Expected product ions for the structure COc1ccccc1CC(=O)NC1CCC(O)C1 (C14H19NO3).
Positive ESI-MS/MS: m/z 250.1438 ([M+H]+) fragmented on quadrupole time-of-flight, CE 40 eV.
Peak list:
**w up to 5%** 65.0394 [C5H5+]
**m 5 to 30%** 67.0546 [C5H7+], 84.0811 [C5H10N+], 93.0702 [C7H9+], 102.0916 [C5H12NO+]
**s over 30%** 91.0546 [C7H7+], 121.0653 [C8H9O+]
